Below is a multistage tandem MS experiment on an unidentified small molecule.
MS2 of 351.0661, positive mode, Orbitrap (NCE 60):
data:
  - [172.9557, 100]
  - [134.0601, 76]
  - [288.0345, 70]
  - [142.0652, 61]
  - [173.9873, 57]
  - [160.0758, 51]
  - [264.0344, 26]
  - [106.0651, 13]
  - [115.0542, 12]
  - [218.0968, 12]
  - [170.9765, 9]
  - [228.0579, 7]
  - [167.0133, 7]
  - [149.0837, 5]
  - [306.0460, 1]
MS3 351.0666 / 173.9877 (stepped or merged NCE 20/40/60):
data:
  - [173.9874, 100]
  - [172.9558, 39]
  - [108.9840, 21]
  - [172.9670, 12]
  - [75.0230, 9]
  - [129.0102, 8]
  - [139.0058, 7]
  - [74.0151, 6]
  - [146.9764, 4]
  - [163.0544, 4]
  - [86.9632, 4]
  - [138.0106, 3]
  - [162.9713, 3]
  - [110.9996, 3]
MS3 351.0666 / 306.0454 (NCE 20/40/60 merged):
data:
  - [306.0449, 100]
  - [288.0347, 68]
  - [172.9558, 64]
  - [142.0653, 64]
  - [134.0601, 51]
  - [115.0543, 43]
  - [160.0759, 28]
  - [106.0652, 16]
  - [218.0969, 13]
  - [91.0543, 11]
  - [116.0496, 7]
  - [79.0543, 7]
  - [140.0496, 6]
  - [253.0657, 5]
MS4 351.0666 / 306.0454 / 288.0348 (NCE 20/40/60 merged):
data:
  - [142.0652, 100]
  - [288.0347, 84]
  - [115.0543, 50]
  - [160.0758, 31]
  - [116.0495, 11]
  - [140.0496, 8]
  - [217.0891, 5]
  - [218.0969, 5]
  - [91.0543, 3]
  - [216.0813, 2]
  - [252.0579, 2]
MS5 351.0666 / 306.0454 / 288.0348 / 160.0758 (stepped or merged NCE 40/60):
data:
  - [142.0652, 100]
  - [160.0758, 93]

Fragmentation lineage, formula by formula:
C17H17Cl2N2O2+, minus C10H11NO2 gives C7H6Cl2N+
C17H17Cl2N2O2+, minus CH3NO gives C16H14Cl2NO+, minus H2O gives C16H12Cl2N+
Precursor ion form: [M+H]+. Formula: C17H16Cl2N2O2. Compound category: Organic oxygen compounds > Organooxygen compounds > Carbonyl compounds. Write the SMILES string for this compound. CC(=O)c1ccc(C)cc1NC(C(N)=O)c1c(Cl)cccc1Cl. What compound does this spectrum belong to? loviride.
